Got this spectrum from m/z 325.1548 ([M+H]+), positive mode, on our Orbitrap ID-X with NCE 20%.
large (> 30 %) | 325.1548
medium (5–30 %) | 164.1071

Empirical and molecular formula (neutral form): C19H20N2O3
Ion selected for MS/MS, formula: C19H21N2O3+
Based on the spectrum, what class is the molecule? Organoheterocyclic compounds > Indoles and derivatives > Indolecarboxylic acids and derivatives
Compound: dolasetron
Write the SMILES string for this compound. C1C(OC(=O)c2c[nH]c3ccccc23)CC2CC3CC1N2CC3=O
